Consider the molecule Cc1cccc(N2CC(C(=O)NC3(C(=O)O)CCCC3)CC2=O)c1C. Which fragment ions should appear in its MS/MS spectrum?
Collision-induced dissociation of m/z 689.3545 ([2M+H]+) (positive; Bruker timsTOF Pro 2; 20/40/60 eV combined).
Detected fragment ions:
- Major, 30-100%: 345.1818 [C19H25N2O4+]
- Moderate, 5-30%: 134.0968 [C9H12N+]	299.1764 [C18H23N2O2+]
- Minor, 0-5%: 188.1081 [C12H14NO+]	212.0921 [C10H14NO4+]	234.1127
Collision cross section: 259.3
